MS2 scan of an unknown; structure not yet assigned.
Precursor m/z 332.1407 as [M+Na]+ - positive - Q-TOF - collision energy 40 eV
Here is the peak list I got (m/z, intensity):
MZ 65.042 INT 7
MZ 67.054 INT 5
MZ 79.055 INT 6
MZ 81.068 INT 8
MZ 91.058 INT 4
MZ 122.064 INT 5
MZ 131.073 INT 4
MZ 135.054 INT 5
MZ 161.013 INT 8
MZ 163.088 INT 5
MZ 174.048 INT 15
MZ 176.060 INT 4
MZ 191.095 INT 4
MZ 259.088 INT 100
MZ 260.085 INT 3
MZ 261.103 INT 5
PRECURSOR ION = C15H23N3NaO2S+
FORMULA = C15H23N3O2S
GROUPS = amide, thiazole
NAME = N-[1-(dimethylcarbamoyl)cyclohexyl]-2,5-dimethyl-1,3-thiazole-4-carboxamide
SMILES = Cc1nc(C(=O)NC2(C(=O)N(C)C)CCCCC2)c(C)s1
